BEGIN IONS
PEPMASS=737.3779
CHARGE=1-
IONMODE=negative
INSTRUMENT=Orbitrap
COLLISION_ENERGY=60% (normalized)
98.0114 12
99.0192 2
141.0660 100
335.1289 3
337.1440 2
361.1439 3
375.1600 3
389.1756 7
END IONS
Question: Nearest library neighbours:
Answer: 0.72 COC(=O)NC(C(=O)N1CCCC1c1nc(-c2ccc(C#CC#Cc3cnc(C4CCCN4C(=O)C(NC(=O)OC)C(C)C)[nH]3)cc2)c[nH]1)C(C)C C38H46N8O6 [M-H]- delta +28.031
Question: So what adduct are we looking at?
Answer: [M-H]-
Question: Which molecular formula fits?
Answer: C40H50N8O6
Question: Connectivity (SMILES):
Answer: COC(=O)NC(C(=O)N1CCCC1c1ncc(-c2ccc(-c3ccc(-c4cnc(C5CCCN5C(=O)C(NC(=O)OC)C(C)C)[nH]4)cc3)cc2)[nH]1)C(C)C
Question: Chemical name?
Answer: Daclatasvir
